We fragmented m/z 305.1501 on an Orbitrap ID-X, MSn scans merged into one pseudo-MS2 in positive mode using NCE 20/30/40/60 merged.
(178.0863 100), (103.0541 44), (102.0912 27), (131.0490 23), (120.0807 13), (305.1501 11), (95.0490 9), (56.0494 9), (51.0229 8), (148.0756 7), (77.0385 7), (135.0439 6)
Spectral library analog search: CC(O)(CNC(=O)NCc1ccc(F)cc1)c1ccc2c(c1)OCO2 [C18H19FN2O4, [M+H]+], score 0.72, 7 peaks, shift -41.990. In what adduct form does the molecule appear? [M+H-H2O]+. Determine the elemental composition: C16H22N2O5. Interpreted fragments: 178.0863 C10H12NO2+, 103.0541 C8H7+, 102.0912 C5H12NO+. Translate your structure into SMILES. CC(O)(CNC(=O)NC1CCOCC1)c1ccc2c(c1)OCO2.
